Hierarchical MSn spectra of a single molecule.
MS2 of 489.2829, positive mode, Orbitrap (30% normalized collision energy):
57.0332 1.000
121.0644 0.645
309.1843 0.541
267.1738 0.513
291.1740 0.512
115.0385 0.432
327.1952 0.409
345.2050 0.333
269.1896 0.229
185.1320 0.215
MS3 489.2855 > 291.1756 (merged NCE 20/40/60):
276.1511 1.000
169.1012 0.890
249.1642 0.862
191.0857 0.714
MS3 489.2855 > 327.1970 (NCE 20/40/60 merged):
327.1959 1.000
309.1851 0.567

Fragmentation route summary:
C28H41O7+ -(C7H18O6)-> C21H23O+
C28H41O7+ -(C7H14O4)-> C21H27O3+
Question: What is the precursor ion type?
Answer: [M+H]+
Question: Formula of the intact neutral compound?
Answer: C28H40O7
Question: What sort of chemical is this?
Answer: Pregnane steroids
Question: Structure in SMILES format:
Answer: CCCC(=O)OC1(C(=O)COC(=O)CC)CCC2C3CCC4=CC(=O)CCC4(C)C3C(O)CC21C
Question: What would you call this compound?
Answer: Hydrocortisone buteprate
